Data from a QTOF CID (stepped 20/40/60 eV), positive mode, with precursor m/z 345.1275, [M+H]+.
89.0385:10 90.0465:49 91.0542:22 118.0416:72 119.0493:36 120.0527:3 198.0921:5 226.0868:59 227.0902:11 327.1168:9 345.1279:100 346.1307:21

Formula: C18H20N2O3S
Fragments: 226.0868 C14H12NO2+; 118.0416 C8H6O+; 90.0465 C7H6+
Diagnostic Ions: 91.0542 = benzyl/tropylium
Smiles: n1cc(OCc2cccc(C(=O)N3CCS(=O)CC3)c2)ccc1C
